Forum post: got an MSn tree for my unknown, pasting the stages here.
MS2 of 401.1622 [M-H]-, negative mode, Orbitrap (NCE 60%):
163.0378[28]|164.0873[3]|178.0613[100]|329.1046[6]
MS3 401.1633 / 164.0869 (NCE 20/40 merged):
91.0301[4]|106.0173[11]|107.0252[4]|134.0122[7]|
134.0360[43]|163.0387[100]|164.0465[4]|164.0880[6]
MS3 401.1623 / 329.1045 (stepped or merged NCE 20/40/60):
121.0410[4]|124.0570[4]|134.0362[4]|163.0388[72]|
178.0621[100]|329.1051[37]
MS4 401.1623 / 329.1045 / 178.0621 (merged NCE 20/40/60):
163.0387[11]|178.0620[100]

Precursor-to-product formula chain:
C20H22FN4O4-, minus CH9FO2 gives C19H13N4O2-, minus C11H5N gives C8H8N3O2-
1. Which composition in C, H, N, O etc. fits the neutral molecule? C20H23FN4O4
2. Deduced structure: COCCCn1c(C(=O)Nc2ccc(C)c(F)c2)cc2c(=O)n(C)c(=O)n(C)c21
